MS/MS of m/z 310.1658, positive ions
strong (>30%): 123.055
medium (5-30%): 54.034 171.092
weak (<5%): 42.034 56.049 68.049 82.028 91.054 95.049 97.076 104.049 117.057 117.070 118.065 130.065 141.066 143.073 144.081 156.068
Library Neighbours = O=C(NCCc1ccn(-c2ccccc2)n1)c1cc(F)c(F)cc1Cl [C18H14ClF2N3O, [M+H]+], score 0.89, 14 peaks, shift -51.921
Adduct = [M+H]+
Formula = C17H19N5O
Smiles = Cc1cc(C(=O)NCCc2ccn(-c3ccccc3)n2)n(C)n1
Instrument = Orbitrap ID-X
Collision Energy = 60% (normalized)
